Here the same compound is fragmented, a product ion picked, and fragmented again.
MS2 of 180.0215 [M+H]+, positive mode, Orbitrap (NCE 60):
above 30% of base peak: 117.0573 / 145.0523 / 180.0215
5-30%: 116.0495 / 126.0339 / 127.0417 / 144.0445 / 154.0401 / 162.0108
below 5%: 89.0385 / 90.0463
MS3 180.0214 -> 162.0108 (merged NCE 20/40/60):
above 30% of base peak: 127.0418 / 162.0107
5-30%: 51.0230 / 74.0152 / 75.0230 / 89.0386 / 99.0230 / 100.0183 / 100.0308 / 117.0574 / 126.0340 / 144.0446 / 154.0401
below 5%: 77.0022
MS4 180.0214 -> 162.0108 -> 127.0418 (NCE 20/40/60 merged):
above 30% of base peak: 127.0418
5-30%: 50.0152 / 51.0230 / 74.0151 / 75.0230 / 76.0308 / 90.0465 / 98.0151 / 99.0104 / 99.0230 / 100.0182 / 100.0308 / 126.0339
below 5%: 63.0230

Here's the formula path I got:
C9H7ClNO+ -(H2O)-> C9H5ClN+ -(Cl)-> C9H5N+
Q: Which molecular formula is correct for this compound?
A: C9H6ClNO
Q: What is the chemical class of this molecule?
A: Quinolines and derivatives / Haloquinolines
Q: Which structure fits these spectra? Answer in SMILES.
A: Oc1ccc(Cl)c2cccnc12
Q: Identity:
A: 5-CHLORO-8-HYDROXYQUINOLINE
